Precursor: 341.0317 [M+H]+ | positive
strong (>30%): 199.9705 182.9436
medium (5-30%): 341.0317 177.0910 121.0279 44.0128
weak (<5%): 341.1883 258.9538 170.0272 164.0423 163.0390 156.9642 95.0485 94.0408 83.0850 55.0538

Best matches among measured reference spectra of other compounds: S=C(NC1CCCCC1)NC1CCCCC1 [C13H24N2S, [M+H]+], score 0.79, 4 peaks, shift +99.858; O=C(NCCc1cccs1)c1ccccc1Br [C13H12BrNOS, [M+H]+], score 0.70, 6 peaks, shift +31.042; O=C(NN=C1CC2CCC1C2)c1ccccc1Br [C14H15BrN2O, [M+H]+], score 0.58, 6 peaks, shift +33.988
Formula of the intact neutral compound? C14H17BrN2OS
Count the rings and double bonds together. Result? 7
Proposed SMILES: O=C(NC(=S)NC1CCCCC1)c1ccccc1Br
Which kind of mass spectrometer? Orbitrap ID-X
Energy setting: NCE 20/30/60 merged
